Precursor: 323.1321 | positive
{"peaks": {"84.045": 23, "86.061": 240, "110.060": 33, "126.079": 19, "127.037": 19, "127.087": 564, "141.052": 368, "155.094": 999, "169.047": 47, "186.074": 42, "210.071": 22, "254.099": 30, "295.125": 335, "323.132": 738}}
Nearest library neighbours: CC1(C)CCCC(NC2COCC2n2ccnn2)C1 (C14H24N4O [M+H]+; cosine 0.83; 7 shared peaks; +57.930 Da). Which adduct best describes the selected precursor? [M+H]+. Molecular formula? C15H16F2N4O2. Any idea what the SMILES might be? O=C(CCc1cc(F)ccc1F)NC1COCC1n1ccnn1. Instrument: Bruker timsTOF Pro 2. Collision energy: 20 eV. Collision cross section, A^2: 163.4.
